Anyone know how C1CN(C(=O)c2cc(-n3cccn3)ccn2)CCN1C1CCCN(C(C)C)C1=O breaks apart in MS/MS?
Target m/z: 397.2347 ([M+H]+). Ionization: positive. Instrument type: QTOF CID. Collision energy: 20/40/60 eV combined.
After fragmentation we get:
strong (>30%): 112.112 144.056 215.093 397.236
medium (5-30%): 70.065 171.067 183.150 241.108 310.167 354.192 379.224
weak (<5%): 114.128 138.115 153.139 211.098
CCS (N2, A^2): 201.4
